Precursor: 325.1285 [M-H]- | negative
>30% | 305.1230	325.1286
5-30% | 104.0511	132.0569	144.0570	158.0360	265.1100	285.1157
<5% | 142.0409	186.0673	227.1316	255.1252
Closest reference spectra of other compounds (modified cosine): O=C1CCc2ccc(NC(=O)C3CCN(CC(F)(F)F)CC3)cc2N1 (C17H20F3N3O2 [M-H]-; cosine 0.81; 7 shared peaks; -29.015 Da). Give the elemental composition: C15H17F3N4O. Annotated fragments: 305.1230 C15H15F2N4O-, 285.1157 C15H14FN4O-, 158.0360 C8H4N3O-, 144.0570 C8H6N3-, 132.0569 C7H6N3-. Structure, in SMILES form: O=C(Nc1ccc2c[nH]nc2c1)C1CCCN(CC(F)(F)F)C1. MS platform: Bruker timsTOF Pro 2. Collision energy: stepped 20/40/60 eV. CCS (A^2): 176.7.
